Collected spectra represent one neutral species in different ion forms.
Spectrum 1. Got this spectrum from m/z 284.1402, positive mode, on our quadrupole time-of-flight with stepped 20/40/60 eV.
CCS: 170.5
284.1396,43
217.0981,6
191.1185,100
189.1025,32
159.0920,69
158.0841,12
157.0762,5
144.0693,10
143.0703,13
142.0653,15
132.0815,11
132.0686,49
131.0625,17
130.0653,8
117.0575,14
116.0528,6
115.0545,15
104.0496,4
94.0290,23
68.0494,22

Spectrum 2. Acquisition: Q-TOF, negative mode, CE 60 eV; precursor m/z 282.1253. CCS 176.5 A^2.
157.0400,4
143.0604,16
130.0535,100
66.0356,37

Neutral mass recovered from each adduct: 283.1329 from 284.1402 as [M+H]+, 283.1326 from 282.1253 as [M-H]-.
{"formula": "C16H17N3O2", "fragments": "from the [M+H]+ precursor, 191.1185 C11H15N2O+, 189.1025 C11H13N2O+, 159.0920 C10H11N2+, 132.0686 C8H8N2+, 94.0290 C5H4NO+", "smiles": "COCCn1ccc2cc(NC(=O)c3ccc[nH]3)ccc21"}
